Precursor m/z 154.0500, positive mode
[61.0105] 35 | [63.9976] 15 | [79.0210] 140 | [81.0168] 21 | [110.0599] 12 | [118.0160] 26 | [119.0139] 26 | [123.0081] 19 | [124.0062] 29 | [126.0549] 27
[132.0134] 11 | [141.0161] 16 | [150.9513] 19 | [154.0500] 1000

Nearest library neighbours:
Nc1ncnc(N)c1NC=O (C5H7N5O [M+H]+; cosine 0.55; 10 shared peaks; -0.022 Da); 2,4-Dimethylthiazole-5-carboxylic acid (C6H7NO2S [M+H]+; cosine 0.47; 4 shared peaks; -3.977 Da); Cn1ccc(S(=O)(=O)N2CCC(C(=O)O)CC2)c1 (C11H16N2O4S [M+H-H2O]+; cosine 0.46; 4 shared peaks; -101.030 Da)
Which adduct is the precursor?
[M+H]+
Based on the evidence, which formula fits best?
C7H7NO3
Predicted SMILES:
Cn1cc(C(=O)O)ccc1=O
Instrument:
Orbitrap ID-X
CE:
NCE 20
